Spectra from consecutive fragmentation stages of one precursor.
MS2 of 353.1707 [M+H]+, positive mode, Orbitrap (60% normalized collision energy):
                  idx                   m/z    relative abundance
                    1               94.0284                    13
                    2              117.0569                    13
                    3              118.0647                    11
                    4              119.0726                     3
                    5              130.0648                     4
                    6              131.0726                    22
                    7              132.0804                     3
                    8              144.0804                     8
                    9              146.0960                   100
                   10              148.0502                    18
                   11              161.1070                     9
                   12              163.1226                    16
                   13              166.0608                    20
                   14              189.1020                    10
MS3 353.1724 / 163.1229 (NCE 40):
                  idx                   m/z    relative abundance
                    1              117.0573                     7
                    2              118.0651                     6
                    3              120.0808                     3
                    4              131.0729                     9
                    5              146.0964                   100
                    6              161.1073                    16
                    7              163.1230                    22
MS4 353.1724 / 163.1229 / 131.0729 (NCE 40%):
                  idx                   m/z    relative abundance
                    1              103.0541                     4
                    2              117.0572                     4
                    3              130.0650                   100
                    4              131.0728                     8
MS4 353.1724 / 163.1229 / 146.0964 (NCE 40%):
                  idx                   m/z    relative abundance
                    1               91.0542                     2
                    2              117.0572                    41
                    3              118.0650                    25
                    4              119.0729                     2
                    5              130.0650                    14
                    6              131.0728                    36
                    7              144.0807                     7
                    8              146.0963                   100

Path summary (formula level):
C18H21N6O2+, minus C8H6N4O2 gives C10H15N2+, minus CH6N gives C9H9N+
C18H21N6O2+, minus C8H6N4O2 gives C10H15N2+, minus H3N gives C10H12N+
1. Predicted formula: C18H20N6O2
2. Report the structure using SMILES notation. c1ccc(C2CCN(C(=O)NCc3nc(-c4ccco4)n[nH]3)CC2)nc1
